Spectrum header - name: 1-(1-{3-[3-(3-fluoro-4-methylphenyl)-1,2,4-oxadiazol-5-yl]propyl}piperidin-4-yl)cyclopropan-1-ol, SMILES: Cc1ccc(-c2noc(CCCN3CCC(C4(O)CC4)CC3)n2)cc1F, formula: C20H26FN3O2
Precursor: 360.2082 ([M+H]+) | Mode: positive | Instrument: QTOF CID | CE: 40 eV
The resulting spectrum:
```text
	177.046 <100> [C9H6FN2O+]
	219.093 <53> [C12H12FN2O+]
	210.149 <49>
	98.060 <43>
	125.096 <22> [C8H13O+]
	140.107 <18> [C8H14NO+]
	154.123 <14> [C9H16NO+]
	191.098 <13> [C11H12FN2+]
	86.060 <11>
	142.123 <9> [C8H16NO+]
	71.049 <9> [C4H7O+]
	149.052 <8> [C8H6FN2+]
	70.065 <8> [C4H8N+]
	69.034 <6> [C4H5O+]
	162.072 <6>
	124.112 <6> [C8H14N+]
```
